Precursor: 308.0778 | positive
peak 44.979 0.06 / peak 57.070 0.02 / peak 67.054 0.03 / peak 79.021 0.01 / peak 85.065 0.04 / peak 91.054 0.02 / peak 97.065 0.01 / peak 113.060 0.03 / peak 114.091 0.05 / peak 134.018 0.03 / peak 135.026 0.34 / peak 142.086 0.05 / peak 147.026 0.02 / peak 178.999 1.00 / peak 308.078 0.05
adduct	[M+H]+
formula	C15H17NO2S2
fragments	178.999 C9H7S2+, 142.086 C7H12NO2+, 114.091 C6H12NO+, 85.065 C5H9O+
rdbe	8
groups	amide, thiophene
smiles	O=C(NCc1cc(-c2ccsc2)cs1)C1CCOCC1
instrument	Orbitrap ID-X
collision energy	stepped or merged NCE 15/20/60
